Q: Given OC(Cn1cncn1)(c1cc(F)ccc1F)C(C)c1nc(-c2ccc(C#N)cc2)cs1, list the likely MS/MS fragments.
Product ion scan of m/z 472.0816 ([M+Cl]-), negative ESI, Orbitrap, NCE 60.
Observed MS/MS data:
(65.0144, 18) [C3HN2-] (65.9984, 9) (68.0252, 9) [C2H2N3-] (85.0117, 52) (108.0204, 100) [C4H2N3O-] (113.0210, 29) [C6H3F2-] (119.0302, 16) (120.0256, 7) (158.0074, 9) [C9H4NS-] (198.0259, 50) (202.0423, 56) [C10H5FN3O-] (213.0495, 47) [C12H9N2S-] (222.0488, 41)
